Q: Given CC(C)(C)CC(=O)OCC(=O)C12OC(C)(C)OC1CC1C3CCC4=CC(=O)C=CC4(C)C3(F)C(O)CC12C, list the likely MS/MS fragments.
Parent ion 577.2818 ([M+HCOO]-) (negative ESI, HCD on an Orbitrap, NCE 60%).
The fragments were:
- Intermediate (5-30%): 288.079,306.089,321.111,341.119,357.149
- Dominant (above 30% of base peak): 44.998 [CHO2-],115.076 [C6H11O2-]
